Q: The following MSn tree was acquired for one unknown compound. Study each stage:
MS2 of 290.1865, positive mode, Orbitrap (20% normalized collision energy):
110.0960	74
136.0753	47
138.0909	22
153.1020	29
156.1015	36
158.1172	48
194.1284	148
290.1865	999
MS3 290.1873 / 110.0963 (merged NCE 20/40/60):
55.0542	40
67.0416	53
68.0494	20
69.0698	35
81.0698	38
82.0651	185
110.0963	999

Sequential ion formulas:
C16H24N3O2+, minus C9H12N2O2 gives C7H12N+
- What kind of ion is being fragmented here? [M+H]+
- Which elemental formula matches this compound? C16H23N3O2
- What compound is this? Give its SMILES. COc1cc(CCNC(=O)C23CCCC2NCC3)ccn1
